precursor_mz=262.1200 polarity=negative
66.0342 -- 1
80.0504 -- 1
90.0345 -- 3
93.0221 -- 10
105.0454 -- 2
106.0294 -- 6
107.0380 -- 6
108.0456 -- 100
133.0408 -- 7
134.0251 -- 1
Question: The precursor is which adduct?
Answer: [M-H]-
Question: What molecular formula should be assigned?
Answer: C13H17N3O3
Question: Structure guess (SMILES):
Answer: Cc1ccnc(O)c1C(=O)NC1CCNC(=O)CC1
Question: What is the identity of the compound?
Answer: 2-hydroxy-4-methyl-N-(7-oxoazepan-4-yl)pyridine-3-carboxamide
Question: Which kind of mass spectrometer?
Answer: Bruker timsTOF Pro 2
Question: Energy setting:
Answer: 60 eV
Question: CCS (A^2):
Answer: 162.0
